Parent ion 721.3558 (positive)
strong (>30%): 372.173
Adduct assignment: [2M+Na]+. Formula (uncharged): C18H27N3O2S. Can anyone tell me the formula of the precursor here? C36H54N6NaO4S2+. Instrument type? Bruker timsTOF Pro 2. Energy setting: 20 eV. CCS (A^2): 268.2.
